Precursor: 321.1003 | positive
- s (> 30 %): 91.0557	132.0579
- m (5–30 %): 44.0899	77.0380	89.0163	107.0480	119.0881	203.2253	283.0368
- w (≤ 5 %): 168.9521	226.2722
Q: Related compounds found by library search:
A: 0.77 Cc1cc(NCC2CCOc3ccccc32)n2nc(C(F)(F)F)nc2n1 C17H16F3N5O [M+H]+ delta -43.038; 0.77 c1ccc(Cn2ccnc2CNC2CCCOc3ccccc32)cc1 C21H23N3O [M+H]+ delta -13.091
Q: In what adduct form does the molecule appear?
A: [M+H]+
Q: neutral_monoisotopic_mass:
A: 320.0928
Q: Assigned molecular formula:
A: C16H17ClN2O3
Q: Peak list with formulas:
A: 107.0480 C7H7O+; 91.0557 C7H7+; 77.0380 C6H5+
Q: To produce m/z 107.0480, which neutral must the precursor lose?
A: C9H11ClN2O2
Q: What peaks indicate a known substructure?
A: 91.0557 = benzyl/tropylium; 77.0380 = phenyl
Q: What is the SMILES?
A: Cc1noc(Cl)c1CC(=O)NCC1CCOc2ccccc21
Q: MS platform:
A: Bruker timsTOF Pro 2
Q: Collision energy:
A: 40 eV
Q: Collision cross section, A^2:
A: 242.7
